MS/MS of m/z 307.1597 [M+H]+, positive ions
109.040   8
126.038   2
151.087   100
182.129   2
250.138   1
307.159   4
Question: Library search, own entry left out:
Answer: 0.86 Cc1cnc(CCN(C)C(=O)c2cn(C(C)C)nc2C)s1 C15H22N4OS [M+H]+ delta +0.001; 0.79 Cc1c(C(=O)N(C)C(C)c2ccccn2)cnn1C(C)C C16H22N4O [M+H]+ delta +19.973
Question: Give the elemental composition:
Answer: C15H22N4OS
Question: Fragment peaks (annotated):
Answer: 151.087 C8H11N2O+; 109.040 C5H5N2O+
Question: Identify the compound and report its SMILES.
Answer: CCc1cnc(CN(C)C(=O)c2cn(C(C)C)nc2C)s1
Question: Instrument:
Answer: Bruker timsTOF Pro 2
Question: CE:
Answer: 20 eV
